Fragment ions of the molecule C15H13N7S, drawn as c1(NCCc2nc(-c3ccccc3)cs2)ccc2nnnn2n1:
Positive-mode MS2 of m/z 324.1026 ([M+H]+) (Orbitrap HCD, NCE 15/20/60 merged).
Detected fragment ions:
324.1020 <111> "C15H14N7S+"
296.0967 <29>
268.0905 <85>
251.0639 <33>
228.0593 <21>
189.0606 <63> "C11H11NS+"
188.0528 <1000> "C11H10NS+"
186.0372 <22> "C11H8NS+"
176.0529 <153> "C10H10NS+"
175.0451 <39> "C10H9NS+"
174.0372 <48> "C10H8NS+"
162.0371 <20> "C9H8NS+"
137.0569 <54> "C4H5N6+"
135.0260 <326>
134.0183 <131>
121.0507 <39>
91.0539 <326>
54.0336 <25>
